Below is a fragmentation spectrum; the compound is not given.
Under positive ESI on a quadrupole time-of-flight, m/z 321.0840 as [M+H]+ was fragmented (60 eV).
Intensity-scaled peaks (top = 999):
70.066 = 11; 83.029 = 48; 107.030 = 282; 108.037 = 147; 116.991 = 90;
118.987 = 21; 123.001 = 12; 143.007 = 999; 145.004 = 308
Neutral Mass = 320.0762
Precursor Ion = C13H19ClFN2O2S+
Fragments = 108.037 C7H5F+; 107.030 C7H4F+
Formula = C13H18ClFN2O2S
Rdbe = 5
Groups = tertiary amine, sulfonamide, benzene ring, piperidine, aryl fluoride, aryl chloride
Smiles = CS(=O)(=O)NC1CCCN(Cc2ccc(F)c(Cl)c2)C1
